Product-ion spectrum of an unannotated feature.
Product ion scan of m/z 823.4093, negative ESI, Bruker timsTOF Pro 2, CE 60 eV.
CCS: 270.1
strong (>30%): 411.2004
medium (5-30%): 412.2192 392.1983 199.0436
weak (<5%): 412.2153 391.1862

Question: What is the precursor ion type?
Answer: [2M-H]-
Question: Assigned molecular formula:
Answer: C20H27F3N4O2
Question: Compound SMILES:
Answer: CC(=O)N1CCN(Cc2cccc(NC(=O)C3CCCC(C(F)(F)F)C3)n2)CC1
